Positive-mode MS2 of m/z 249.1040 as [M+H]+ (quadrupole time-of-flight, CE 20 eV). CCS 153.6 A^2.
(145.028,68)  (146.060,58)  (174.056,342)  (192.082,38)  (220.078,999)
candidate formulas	C13H13FN2O2 (+2.5 ppm), C13H16N2OS (-6.5 ppm), C8H13F5N2O (+7.7 ppm); 17 CHNOPSFCl formulas within 10 ppm
formula	C13H13FN2O2
smiles	C1(=O)NCC(C(=O)N2CC(F)C2)c2ccccc21
